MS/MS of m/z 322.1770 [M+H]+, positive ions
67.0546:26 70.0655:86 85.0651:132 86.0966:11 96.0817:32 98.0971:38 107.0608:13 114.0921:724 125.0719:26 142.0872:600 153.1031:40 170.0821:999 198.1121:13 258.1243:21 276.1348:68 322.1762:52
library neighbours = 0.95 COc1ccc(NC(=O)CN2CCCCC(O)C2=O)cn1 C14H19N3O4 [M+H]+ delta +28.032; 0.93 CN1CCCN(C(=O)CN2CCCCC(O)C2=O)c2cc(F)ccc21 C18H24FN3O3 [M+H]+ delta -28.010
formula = C16H23N3O4
precursor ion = C16H24N3O4+
smiles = CCOc1ncc(C)cc1NC(=O)CN1CCCCC(O)C1=O
instrument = Bruker timsTOF Pro 2
collision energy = 20/40/60 eV combined
ccs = 177.3
